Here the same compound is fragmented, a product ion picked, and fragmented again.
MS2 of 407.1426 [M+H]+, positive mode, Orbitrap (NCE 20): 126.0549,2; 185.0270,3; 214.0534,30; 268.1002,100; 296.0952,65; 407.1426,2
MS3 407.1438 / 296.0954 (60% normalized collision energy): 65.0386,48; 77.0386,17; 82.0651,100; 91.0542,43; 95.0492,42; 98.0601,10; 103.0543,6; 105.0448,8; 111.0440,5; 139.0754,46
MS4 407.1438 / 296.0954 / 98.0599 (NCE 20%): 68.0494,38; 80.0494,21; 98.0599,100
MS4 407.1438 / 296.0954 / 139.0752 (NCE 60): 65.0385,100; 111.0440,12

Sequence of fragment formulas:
C20H24FN2O4S+, minus C6H6FN gives C14H18NO4S+, minus C9H10O3S gives C5H8NO+
formula: C20H23FN2O4S
smiles: CCOc1cccc(S(=O)(=O)N2CCC(C(=O)Nc3ccc(F)cc3)CC2)c1
